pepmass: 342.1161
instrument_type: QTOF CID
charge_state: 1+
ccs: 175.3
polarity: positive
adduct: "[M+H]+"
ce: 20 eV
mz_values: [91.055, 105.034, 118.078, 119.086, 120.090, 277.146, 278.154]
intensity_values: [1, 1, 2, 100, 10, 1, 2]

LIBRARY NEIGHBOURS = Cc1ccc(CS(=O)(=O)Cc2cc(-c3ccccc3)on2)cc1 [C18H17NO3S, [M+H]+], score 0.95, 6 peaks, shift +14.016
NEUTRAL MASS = 341.1086
FORMULA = C19H19NO3S
FRAGMENTS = 119.086 C9H11+
SMILES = Cc1ccc(C)c(CS(=O)(=O)Cc2cc(-c3ccccc3)on2)c1
